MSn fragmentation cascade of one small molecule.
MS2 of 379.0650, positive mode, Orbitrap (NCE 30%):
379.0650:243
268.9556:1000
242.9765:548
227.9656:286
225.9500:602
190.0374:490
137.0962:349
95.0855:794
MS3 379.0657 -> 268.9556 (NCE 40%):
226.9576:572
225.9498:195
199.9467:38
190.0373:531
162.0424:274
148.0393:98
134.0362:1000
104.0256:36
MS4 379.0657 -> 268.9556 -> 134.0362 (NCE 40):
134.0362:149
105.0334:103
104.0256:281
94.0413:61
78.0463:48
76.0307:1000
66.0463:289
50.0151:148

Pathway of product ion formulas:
C17H20BrN2O3+ -(C8H14)-> C9H6BrN2O3+
Which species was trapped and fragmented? [M+H]+
Which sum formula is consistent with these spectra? C17H19BrN2O3
Tentative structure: CC12CCCCC1C2C(=O)NN=Cc1cc2c(cc1Br)OCO2
